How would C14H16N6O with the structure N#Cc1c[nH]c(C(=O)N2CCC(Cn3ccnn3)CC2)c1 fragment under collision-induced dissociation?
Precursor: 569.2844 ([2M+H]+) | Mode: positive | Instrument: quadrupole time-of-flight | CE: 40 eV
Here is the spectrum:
"M/Z","RelativeIntensity [%]","assignment"
"98.0977","100","C6H12N+"
"119.0231","3","C6H3N2O+"
"145.0760","2","C9H9N2+"
"166.1076","3",""
"167.1315","21",""
"193.1115","8",""
"216.1128","48","C12H14N3O+"
"257.1417","11",""
"285.1464","89","C14H17N6O+"
